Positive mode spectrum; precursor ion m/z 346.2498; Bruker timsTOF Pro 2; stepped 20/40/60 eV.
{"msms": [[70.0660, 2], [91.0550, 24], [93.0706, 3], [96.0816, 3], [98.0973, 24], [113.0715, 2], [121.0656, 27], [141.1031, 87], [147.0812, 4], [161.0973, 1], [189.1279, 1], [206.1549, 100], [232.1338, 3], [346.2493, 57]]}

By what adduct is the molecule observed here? [M+H]+
Formula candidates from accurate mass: C17H32FN3O3 (-0.7 ppm), C20H31N3O2 (+2.6 ppm), C10H29F2N9O2 (+3.8 ppm); 14 CHNOPSFCl formulas within 10 ppm
Candidate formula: C20H31N3O2
Formula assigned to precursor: C20H32N3O2+
What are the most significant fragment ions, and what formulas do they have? 206.1549 C13H20NO+; 141.1031 C7H13N2O+; 121.0656 C8H9O+; 98.0973 C6H12N+; 91.0550 C7H7+
Structure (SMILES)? N1(C)CCC(NC(=O)N2CCC(Cc3ccccc3OC)CC2)CC1
